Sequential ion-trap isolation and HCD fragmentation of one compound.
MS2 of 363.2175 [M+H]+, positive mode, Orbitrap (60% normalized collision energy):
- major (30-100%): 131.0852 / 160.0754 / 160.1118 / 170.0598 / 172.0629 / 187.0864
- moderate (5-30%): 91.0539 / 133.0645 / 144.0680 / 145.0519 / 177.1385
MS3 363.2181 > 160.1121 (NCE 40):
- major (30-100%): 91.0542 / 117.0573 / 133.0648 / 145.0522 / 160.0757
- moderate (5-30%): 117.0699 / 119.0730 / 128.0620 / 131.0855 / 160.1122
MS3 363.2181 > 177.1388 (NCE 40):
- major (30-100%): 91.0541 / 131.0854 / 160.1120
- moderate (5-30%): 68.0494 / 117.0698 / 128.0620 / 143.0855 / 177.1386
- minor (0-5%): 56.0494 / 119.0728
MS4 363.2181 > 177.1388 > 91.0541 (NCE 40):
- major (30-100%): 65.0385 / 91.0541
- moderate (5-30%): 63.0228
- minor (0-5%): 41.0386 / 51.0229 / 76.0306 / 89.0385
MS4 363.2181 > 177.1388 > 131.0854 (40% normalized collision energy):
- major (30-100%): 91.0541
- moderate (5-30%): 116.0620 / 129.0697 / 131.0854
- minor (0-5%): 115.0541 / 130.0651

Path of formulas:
C22H27N4O+ -(C11H13N3O)-> C11H14N+
C22H27N4O+ -(C11H10N2O)-> C11H17N2+ -(C4H10N2)-> C7H7+
C22H27N4O+ -(C11H10N2O)-> C11H17N2+ -(CH6N2)-> C10H11+
- what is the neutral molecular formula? C22H26N4O
- SMILES: COc1ccc(-c2[nH]ncc2CN2CC(CN)C(c3ccccc3)C2)cc1
